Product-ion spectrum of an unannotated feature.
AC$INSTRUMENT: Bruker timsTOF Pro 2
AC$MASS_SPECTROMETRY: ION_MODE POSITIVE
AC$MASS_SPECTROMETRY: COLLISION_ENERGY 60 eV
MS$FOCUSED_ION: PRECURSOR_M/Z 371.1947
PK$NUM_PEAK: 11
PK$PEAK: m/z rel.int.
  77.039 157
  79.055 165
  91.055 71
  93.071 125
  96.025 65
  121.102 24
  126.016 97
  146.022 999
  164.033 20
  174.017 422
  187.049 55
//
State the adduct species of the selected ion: [M+H]+. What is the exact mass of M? 370.1868. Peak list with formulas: 187.049 C8H6F3N2+, 174.017 C7H3F3NO+, 146.022 C6H3F3N+. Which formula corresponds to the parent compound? C19H25F3N2O2. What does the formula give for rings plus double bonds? 7. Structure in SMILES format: C1(N(C)C(=O)c2ccc(C(F)(F)F)nc2)CC(OCC)C12CCCCC2. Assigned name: N-{3-ethoxyspiro[3.5]nonan-1-yl}-N-methyl-6-(trifluoromethyl)pyridine-3-carboxamide.
